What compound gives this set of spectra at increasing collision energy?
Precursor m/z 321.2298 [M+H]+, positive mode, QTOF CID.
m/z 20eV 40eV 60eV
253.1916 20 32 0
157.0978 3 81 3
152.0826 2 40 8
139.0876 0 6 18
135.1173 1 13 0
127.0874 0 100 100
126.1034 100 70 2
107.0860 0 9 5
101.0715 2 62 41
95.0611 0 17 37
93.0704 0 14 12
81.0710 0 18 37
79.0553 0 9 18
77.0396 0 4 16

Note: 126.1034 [C6H12N3+] is the top peak at low CE, replaced by 127.0874 [C6H11N2O+] once the energy is high.
Fragments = 253.1916 C14H25N2O2+; 157.0978 C7H13N2O2+; 152.0826 C7H10N3O+; 139.0876 C7H11N2O+; 135.1173 C10H15+; 127.0874 C6H11N2O+; 126.1034 C6H12N3+; 101.0715 C4H9N2O+
Formula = C17H28N4O2
Smiles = CN(CCn1cccn1)C(=O)NC1CCOC2(CCCCC2)C1
